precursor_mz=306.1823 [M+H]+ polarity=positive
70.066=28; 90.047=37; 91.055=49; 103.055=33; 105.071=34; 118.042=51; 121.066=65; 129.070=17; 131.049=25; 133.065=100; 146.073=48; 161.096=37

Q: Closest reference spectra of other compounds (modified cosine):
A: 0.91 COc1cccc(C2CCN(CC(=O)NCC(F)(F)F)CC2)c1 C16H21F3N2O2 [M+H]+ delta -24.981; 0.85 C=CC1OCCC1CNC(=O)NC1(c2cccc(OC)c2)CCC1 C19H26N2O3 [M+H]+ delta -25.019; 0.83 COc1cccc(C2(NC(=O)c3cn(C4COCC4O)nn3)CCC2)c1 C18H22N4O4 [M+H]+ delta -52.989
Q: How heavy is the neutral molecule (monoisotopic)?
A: 305.1739
Q: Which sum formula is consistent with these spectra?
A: C16H23N3O3
Q: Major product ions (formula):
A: 161.096 C11H13O+, 133.065 C9H9O+, 121.066 C8H9O+, 91.055 C7H7+, 90.047 C7H6+
Q: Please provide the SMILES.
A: COc1cccc(C2CCN(CCC(=O)NC(N)=O)CC2)c1
Q: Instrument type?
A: Bruker timsTOF Pro 2
Q: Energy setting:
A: 60 eV
Q: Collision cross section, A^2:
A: 180.8
